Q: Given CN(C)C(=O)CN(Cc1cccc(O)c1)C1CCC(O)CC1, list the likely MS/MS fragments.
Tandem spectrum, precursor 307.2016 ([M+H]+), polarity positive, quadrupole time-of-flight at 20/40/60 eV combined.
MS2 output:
77.0401 13 C6H5+
79.0556 6 C6H7+
81.0714 3 C6H9+
107.0503 100 C7H7O+
136.0767 17 C8H10NO+
209.1295 38 C11H17N2O2+
234.1498 30 C14H20NO2+
307.2023 60 C17H27N2O3+
CCS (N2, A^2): 176.2
